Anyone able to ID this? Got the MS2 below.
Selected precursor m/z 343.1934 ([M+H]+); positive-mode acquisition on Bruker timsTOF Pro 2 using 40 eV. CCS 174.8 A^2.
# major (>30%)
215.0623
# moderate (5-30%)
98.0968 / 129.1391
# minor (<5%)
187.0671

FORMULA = C19H23FN4O
NAME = N-(3-fluorophenyl)-3-{3-[(methylamino)methyl]piperidine-1-carbonyl}pyridin-2-amine
SMILES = CNCC1CCCN(C(=O)c2cccnc2Nc2cccc(F)c2)C1
